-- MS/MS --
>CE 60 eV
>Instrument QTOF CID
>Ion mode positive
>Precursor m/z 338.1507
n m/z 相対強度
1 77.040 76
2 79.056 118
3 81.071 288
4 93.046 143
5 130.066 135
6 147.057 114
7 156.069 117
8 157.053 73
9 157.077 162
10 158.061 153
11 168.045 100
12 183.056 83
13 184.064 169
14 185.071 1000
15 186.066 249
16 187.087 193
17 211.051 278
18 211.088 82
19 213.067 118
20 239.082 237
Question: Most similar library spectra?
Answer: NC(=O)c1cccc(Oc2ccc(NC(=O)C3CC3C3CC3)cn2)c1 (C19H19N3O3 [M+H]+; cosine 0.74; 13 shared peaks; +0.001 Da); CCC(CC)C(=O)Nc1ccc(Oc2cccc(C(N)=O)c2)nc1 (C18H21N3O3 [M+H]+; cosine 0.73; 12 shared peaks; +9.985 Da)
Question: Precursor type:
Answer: [M+H]+
Question: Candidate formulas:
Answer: C14H22F3N3OS (-0.4 ppm), C19H19N3O3 (+2.3 ppm), C16H26ClF2NS (-2.5 ppm); 49 CHNOPSFCl formulas within 10 ppm
Question: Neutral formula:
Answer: C19H19N3O3
Question: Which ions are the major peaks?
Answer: 211.051 C12H7N2O2+, 185.071 C11H9N2O+, 81.071 C6H9+
Question: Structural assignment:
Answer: NC(=O)c1cccc(Oc2ccc(NC(=O)C3CC=CCC3)cn2)c1
